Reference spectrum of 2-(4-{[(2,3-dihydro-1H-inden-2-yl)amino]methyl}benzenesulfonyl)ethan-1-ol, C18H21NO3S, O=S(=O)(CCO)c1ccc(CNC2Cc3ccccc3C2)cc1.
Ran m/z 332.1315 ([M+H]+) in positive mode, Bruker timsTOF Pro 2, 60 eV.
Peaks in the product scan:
        mz  Intensity        ion
    77.039       0.24      C6H5+
    79.055       0.07      C6H7+
    89.039       0.04      C7H5+
    91.055       0.48      C7H7+
   107.050       1.00
   115.055       0.68      C9H7+
   117.070       0.45      C9H9+
   189.071       0.03     C15H9+
   190.078       0.02    C15H10+
   203.086       0.03    C16H11+
